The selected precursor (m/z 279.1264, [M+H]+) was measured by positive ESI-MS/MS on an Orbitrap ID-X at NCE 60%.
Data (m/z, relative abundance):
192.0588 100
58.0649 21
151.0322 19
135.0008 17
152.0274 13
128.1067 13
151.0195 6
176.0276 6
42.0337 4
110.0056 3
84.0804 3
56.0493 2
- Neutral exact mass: 278.1201
- Looking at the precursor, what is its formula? C13H19N4OS+
- Fragment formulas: 192.0588 C9H10N3S+, 135.0008 C6H3N2S+, 58.0649 C3H8N+
- Note: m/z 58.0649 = C3H8N+
- Which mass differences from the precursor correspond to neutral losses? C4H9NO (morpholine) to 192.0588
- MolecularFormula: C13H18N4OS
- Rings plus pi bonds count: 7
- Please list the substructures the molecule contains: tertiary amine; morpholine; thiophene; pyrimidine
- Give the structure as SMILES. CC(CN1CCOCC1)Nc1ncnc2sccc12
